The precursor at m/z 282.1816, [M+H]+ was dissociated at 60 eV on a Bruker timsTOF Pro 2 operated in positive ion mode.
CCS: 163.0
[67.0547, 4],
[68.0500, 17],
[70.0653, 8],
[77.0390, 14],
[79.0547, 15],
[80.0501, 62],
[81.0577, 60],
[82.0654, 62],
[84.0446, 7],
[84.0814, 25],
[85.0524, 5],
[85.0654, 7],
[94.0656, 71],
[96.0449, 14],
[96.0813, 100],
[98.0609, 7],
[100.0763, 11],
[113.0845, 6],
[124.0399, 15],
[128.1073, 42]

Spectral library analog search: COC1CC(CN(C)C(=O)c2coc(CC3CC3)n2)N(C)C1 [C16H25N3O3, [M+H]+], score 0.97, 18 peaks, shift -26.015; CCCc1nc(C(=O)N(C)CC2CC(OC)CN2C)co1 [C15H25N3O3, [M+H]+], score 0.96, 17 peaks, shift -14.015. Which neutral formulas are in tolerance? C14H23N3O3 (+1.4 ppm), C9H24ClN7O (+4.4 ppm), C12H28NO4P (-4.5 ppm), C8H24N7O2P (+5.0 ppm), C12H20FN7 (-7.5 ppm); 10 CHNOPSFCl formulas within 10 ppm. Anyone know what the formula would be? C14H23N3O3. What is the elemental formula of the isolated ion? C14H24N3O3+. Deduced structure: N(C)(CC1CC(OC)CN1C)C(=O)Cc1cc(C)on1.
